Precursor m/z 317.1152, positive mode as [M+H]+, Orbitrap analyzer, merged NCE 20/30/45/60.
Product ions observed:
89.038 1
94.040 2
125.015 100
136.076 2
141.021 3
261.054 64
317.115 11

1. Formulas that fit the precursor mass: C10H18F2N2O7 (-0.9 ppm), C16H25ClS2 (-2.2 ppm), C11H19F3N2O3S (+3.4 ppm), C16H17ClN4O (-3.7 ppm); 32 CHNOPSFCl formulas within 5 ppm
2. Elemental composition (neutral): C16H17ClN4O
3. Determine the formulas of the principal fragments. 261.054 C12H10ClN4O+; 125.015 C7H6Cl+
4. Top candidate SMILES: CC(C)(C)n1ncc2c(=O)n(Cc3ccccc3Cl)cnc21
